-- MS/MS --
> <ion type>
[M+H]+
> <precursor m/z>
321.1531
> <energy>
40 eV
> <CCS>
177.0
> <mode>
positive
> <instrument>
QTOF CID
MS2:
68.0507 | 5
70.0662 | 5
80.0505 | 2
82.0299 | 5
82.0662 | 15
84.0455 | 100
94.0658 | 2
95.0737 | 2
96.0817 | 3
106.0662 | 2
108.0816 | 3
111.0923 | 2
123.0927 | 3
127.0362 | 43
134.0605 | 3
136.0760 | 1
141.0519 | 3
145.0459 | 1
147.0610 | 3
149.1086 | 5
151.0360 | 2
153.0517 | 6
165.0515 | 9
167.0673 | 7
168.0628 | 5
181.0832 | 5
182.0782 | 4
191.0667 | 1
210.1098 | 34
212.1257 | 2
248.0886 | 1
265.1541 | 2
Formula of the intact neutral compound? C16H18F2N4O. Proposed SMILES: Cn1cc(C(=O)N2CCC(Cc3ccc(F)c(F)c3)CC2)nn1.
